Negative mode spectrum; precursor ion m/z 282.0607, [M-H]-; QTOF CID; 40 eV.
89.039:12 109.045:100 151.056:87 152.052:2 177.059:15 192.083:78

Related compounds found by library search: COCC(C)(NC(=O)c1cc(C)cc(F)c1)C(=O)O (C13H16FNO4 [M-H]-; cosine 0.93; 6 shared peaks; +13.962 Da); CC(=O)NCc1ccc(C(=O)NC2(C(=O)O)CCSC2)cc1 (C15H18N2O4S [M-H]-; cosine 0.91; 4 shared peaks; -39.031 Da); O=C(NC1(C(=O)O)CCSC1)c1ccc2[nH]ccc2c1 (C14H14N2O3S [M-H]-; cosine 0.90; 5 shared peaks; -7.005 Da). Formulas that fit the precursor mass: C13H14FNO3S (+0.5 ppm), C11H16F3NS2 (+1.2 ppm), C14H7F2N5 (+3.6 ppm), C10H13ClF3N3O (-6.9 ppm); 34 CHNOPSFCl formulas within 10 ppm. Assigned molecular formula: C13H14FNO3S. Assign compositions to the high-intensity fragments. 192.083 C11H11FNO-; 109.045 C7H6F-; 89.039 C7H5-. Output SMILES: Cc1ccc(C(=O)NC2(C(=O)O)CCSC2)cc1F.
